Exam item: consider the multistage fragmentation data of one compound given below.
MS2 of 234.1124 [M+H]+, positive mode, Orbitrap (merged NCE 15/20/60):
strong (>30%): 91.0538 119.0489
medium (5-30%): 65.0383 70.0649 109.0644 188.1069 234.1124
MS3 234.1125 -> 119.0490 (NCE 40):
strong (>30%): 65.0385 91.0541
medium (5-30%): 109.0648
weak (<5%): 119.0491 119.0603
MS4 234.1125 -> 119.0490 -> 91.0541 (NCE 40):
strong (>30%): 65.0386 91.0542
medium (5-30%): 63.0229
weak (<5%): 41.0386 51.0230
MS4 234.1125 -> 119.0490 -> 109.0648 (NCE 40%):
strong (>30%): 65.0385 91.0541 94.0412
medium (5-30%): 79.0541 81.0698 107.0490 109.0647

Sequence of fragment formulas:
C13H16NO3+ -(C5H9NO2)-> C8H7O+ -(CO)-> C7H7+
1. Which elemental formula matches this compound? C13H15NO3
2. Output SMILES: c1(C(=O)N2CCCC2C(=O)O)cccc(C)c1
